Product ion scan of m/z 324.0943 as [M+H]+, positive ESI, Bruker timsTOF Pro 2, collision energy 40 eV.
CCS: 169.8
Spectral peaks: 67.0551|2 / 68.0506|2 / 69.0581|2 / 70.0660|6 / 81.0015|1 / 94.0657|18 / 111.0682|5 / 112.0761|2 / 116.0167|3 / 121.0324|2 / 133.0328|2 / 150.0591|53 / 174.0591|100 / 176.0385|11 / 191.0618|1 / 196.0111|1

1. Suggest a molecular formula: C12H21NO5S2
2. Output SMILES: CS(=O)(=O)C1CCN(C(=O)CS(=O)(=O)C2CCCC2)C1
3. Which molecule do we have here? 2-(cyclopentanesulfonyl)-1-(3-methanesulfonylpyrrolidin-1-yl)ethan-1-one
